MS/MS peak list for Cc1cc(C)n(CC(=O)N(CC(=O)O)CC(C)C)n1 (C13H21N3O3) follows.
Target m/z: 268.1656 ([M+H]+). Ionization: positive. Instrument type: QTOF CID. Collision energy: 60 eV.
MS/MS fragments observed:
* 65.039	2 = C5H5+
* 67.042	4 = C4H5N+
* 68.050	38 = C4H6N+
* 77.039	7
* 79.055	21
* 80.050	27 = C5H6N+
* 81.070	2
* 82.066	21 = C5H8N+
* 92.050	5 = C6H6N+
* 109.077	100 = C6H9N2+
CCS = 161.9
